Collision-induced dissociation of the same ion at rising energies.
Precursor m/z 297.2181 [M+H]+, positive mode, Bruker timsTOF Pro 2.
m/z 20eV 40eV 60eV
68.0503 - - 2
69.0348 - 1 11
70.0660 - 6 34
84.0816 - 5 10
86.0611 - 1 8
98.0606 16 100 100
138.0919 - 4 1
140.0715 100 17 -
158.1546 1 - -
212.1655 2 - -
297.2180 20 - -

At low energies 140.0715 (C7H10NO2+) dominates the spectrum; 98.0606 (C5H8NO+) does so at high energies.
- Major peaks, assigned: 140.0715 C7H10NO2+, 98.0606 C5H8NO+, 70.0660 C4H8N+, 69.0348 C4H5O+
- Provide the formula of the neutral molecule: C16H28N2O3
- Can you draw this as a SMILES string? C1CN(C(=O)CCN2CCCC2=O)CCC1OCC(C)C
